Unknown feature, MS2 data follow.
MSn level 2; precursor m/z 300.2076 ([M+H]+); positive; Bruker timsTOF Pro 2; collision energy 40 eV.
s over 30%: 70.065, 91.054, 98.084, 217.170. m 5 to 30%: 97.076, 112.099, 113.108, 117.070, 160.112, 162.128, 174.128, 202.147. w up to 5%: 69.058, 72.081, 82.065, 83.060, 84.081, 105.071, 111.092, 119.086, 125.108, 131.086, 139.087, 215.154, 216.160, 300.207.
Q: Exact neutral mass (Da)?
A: 299.1998
Q: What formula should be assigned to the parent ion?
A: C18H26N3O+
Q: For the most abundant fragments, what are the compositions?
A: 217.170 C14H21N2+, 91.054 C7H7+, 70.065 C4H8N+
Q: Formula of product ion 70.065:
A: C4H8N+
Q: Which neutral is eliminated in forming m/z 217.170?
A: C4H5NO
Q: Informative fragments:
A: 91.054 = benzyl/tropylium
Q: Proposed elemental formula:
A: C18H25N3O
Q: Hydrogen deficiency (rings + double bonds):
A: 8
Q: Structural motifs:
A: tertiary amine, benzene ring, piperazine
Q: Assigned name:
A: 1-[(5-methyl-1,2-oxazol-3-yl)methyl]-4-(3-phenylpropyl)piperazine
Q: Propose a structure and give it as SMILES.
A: Cc1cc(CN2CCN(CCCc3ccccc3)CC2)no1
